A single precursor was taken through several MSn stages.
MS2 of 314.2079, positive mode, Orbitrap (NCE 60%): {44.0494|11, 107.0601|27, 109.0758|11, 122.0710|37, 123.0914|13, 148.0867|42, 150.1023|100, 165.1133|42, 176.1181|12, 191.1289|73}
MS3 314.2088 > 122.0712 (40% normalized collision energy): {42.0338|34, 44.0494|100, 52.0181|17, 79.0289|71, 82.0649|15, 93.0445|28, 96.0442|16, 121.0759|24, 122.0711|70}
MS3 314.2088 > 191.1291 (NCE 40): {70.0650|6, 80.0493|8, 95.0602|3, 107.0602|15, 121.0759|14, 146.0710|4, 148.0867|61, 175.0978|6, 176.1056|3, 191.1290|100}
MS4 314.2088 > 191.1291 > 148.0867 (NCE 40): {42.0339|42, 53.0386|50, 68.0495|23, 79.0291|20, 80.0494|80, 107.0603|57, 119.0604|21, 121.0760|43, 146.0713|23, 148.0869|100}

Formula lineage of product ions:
C16H24N7+ -(C10H16N4)-> C6H8N3+
C16H24N7+ -(C6H9N3)-> C10H15N4+ -(C2H5N)-> C8H10N3+
{"adduct": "[M+H]+", "formula": "C16H23N7", "smiles": "Cc1cc(N2CCN(c3ccc(N(C)C)nn3)CC2)nc(C)n1"}
